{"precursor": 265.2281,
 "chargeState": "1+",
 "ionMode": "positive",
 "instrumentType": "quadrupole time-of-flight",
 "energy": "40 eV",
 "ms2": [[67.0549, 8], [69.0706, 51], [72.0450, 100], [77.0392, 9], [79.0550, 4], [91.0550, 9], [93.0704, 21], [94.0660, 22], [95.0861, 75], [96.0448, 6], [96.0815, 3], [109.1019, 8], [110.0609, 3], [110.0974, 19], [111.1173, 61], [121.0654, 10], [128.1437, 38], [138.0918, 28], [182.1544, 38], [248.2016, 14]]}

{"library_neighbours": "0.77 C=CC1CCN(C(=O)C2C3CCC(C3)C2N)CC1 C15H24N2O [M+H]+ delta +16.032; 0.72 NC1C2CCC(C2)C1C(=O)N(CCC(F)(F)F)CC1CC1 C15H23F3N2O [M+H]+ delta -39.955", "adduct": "[M+H]+", "formula": "C16H28N2O", "precursor_ion": "C16H29N2O+", "fragments": "182.1544 C11H20NO+; 138.0918 C8H12NO+; 128.1437 C8H18N+; 111.1173 C8H15+; 95.0861 C7H11+; 94.0660 C6H8N+; 72.0450 C3H6NO+; 69.0706 C5H9+", "smiles": "CC1CCCCC1CNC(=O)C1C2CCC(C2)C1N"}
